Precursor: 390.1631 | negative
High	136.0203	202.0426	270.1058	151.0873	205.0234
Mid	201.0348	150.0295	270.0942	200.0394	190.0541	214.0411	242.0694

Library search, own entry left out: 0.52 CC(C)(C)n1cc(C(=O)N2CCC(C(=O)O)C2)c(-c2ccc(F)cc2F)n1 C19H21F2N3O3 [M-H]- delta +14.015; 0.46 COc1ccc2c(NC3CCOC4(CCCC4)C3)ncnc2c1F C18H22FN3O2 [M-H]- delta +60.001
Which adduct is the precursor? [M-H]-
What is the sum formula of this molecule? C20H23F2N3O3
What's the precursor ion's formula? C20H22F2N3O3-
Note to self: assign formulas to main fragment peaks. 205.0234 C10H3F2N2O-, 202.0426 C10H5FN3O-, 151.0873 C8H11N2O-
Structure, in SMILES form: CC(C)(C)n1cc(C(=O)N2CCC(C(=O)O)CC2)c(-c2ccc(F)cc2F)n1
Which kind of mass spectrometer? Bruker timsTOF Pro 2
CE: 60 eV
Collision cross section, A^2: 205.6
